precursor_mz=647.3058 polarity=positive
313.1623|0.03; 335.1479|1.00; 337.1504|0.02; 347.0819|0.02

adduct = [2M+Na]+
neutral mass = 312.1586
formula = C17H20N4O2
instrument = Bruker timsTOF Pro 2
collision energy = 20 eV
ccs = 245.7
